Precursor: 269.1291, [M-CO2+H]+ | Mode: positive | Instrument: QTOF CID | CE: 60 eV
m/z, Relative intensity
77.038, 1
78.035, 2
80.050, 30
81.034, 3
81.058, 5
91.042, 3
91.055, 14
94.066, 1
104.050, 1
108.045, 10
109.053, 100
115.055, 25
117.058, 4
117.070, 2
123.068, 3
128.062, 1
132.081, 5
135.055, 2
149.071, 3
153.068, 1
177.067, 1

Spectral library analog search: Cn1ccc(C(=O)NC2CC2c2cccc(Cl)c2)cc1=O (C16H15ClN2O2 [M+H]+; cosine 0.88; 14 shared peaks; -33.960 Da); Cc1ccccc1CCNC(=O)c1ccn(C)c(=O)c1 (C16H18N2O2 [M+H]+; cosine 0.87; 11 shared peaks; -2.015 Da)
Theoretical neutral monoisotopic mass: 312.1110
Candidate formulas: C17H22ClFS (+0.6 ppm), C17H16N2O4 (+2.1 ppm), C16H21ClO4 (-3.8 ppm), C12H22F2N2OS2 (-8.0 ppm), C11H21ClN2O6 (+9.1 ppm); 53 CHNOPSFCl formulas within 10 ppm
Formula: C17H16N2O4
Which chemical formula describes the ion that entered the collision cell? C16H17N2O2+
Peak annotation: 132.081 C9H10N+, 117.058 C8H7N+, 115.055 C9H7+, 109.053 C6H7NO+, 108.045 C6H6NO+, 91.055 C7H7+, 81.058 C5H7N+, 80.050 C5H6N+
In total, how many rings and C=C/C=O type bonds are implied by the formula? 11
Connectivity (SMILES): C(Cc1cccc([N+](=O)[O-])c1)C(=O)N1CCOc2ccccc21
